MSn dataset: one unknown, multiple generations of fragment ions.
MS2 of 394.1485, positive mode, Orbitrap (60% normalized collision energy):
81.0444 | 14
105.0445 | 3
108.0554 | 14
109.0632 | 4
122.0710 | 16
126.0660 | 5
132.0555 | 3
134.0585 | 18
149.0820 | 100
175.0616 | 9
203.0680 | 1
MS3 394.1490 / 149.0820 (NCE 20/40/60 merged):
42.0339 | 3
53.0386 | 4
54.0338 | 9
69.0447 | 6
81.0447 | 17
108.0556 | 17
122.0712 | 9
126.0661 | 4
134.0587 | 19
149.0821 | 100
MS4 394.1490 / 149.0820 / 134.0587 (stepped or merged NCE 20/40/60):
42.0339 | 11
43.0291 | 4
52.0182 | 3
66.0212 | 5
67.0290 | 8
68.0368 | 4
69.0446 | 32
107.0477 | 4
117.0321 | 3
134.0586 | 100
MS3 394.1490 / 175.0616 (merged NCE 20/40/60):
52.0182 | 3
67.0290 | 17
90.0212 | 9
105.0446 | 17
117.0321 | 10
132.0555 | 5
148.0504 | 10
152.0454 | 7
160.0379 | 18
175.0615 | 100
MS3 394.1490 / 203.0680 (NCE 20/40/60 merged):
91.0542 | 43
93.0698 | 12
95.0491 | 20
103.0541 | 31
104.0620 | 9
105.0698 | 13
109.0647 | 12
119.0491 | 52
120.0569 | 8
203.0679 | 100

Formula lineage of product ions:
C18H19F3N5O2+, minus C11H10F3NO2 gives C7H9N4+, minus CH3 gives C6H6N4+
C18H19F3N5O2+, minus C10H12F3NO gives C8H7N4O+
C18H19F3N5O2+, minus C8H9N5O gives C10H10F3O+
- What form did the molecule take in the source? [M+H]+
- Identify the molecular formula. C18H18F3N5O2
- SMILES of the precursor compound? Cc1cc2nccc(NC(=O)NCc3ccc(COCC(F)(F)F)cc3)n2n1
